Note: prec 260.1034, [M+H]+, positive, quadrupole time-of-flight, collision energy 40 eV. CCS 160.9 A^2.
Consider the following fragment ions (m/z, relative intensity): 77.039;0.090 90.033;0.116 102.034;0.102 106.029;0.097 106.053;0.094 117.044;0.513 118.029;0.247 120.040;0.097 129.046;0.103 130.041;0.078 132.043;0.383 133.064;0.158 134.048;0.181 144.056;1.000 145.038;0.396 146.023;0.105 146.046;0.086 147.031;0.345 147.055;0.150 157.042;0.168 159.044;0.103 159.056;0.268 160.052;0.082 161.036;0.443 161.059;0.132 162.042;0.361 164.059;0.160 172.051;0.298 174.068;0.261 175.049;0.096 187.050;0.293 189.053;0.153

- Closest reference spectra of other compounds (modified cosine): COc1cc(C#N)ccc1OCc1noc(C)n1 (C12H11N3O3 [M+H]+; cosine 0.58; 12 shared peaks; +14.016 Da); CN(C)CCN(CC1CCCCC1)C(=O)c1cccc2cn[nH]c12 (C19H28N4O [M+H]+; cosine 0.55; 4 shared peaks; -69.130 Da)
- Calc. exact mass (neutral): 259.0957
- Which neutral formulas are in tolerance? C13H13N3O3 (+1.7 ppm), C10H14FN3O4 (-2.7 ppm), C9H19ClFNO4 (-9.8 ppm); 21 CHNOPSFCl formulas within 10 ppm
- Suggest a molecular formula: C13H13N3O3
- Unsaturation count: 9
- Which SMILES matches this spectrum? CCc1nc(COc2ccc(C#N)cc2OC)no1
